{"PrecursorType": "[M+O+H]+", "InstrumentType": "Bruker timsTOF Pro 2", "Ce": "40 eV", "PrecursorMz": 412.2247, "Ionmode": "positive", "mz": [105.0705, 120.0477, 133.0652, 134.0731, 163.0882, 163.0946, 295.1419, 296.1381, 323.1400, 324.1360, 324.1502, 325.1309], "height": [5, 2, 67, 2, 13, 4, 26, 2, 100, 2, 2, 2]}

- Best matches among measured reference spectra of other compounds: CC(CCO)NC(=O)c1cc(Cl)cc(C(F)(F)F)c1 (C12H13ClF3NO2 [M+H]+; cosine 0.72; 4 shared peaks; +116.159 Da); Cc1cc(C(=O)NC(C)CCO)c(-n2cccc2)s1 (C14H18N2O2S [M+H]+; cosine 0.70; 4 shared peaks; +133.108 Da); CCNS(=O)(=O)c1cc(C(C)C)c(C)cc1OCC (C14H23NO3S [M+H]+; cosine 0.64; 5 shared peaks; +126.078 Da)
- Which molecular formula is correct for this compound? C23H29N3O3
- Propose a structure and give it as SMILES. N(CCN(CC)CC)C(=O)c1ccc(NC(=O)C2OCCc3ccccc32)cc1
